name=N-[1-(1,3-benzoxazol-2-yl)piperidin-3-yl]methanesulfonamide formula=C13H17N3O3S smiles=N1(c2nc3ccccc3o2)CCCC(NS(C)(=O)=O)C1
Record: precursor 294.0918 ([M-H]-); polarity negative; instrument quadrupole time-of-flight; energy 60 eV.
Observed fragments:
61.9709 2
63.9635 3
78.9742 38
91.0330 3
93.9975 39
107.0361 2
132.0330 100
133.0438 4
